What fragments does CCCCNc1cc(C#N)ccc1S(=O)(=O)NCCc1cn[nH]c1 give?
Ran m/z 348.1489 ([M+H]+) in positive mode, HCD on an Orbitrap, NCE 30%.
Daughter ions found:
       mz     Abund
===================
  41.0385         5
  43.0542         6
  71.0490         5
  95.0601       100
 110.0710         3
 112.0867        37
 131.0602        18
 149.0166        20
 150.0007         4
 165.0116        30
 177.0115        98
 189.1024         3
 201.0479         6
 202.0559         5
 219.0586        21
 292.0860         2
